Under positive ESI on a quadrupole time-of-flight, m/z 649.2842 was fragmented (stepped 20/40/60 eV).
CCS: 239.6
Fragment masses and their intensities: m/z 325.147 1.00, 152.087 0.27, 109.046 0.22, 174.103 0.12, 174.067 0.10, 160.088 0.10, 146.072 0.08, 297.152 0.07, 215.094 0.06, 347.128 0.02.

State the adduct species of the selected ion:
[2M+H]+
Monoisotopic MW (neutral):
324.1386
Molecular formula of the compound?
C18H17FN4O
Parent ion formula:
C36H35F2N8O2+
What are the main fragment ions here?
174.103 C10H12N3+, 174.067 C9H8N3O+, 152.087 C9H11FN+
Which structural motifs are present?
lactam; nitrile; benzene ring; pyridine; piperazine; aryl fluoride
Proposed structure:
C1CN(c2nccc(C)c2C#N)CC(=O)N1Cc1cccc(F)c1
